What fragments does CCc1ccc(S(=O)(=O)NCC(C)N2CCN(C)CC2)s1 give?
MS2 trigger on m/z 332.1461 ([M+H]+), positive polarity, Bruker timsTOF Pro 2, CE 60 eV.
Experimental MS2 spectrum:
strong (>30%): 99.027 [C5H7S+] 77.039
medium (5-30%): 78.046 [C6H6+] 127.021 70.066 [C4H8N+] 84.081 [C5H10N+] 101.108 [C5H13N2+] 67.055 [C5H7+] 174.989 [C6H7O2S2+] 98.084 [C5H10N2+] 98.097 [C6H12N+] 111.027 [C6H7S+]
